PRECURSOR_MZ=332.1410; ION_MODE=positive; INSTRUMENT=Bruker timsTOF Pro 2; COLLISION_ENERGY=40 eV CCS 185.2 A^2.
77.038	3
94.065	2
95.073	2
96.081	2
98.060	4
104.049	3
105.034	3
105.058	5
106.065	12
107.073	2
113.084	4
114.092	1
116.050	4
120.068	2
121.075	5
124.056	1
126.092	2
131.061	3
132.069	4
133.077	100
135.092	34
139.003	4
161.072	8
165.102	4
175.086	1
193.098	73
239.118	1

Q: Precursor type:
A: [M+H]+
Q: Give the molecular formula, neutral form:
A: C17H18FN3O3
Q: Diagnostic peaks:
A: 77.038 = phenyl
Q: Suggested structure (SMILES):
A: COCC(=O)Nc1cccc(NCC(=O)Nc2cccc(F)c2)c1
Q: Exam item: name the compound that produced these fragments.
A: N-(3-fluorophenyl)-2-{[3-(2-methoxyacetamido)phenyl]amino}acetamide
